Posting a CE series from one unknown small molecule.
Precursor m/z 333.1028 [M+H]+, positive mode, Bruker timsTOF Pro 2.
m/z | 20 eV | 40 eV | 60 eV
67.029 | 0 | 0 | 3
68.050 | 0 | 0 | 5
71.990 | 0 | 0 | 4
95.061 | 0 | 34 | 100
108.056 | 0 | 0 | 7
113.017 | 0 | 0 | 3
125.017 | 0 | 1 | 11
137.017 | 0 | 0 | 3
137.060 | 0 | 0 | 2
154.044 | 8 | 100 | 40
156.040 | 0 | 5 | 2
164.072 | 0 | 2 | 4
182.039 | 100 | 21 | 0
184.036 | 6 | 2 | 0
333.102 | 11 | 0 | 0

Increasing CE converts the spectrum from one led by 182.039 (C7H8N3OS+) to one led by 95.061 (C5H7N2+).
Question: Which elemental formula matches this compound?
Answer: C15H16N4O3S
Question: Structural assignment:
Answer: Cc1cc(N)nc(SCC(=O)Nc2ccc3c(c2)OCCO3)n1
